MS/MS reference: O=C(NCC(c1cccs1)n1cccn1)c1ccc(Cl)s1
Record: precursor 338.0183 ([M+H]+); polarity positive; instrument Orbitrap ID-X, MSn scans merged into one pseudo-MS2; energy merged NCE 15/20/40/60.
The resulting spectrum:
72.9838	55
110.9898	19	C5H3OS+
116.9559	9	C4H2ClS+
134.0057	2	C7H4NS+
144.9507	100	C5H2ClOS+
152.0163	4	C7H6NOS+
185.9774	3	C7H5ClNOS+
269.9808	62	C11H9ClNOS2+
